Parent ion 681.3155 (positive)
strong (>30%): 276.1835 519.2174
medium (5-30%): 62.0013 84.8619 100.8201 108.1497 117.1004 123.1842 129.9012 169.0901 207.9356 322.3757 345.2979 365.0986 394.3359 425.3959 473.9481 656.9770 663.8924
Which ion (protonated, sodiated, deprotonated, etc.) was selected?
[2M+Na]+
Uncharged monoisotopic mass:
329.1627
Best-fit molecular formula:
C19H23NO4
Parent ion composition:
C38H46N2NaO8+
Inferred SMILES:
O=C(C1CCOc2ccccc21)N1CC2CCCCC2(C(=O)O)C1
Which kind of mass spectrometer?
Bruker timsTOF Pro 2
Energy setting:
60 eV
CCS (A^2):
243.4
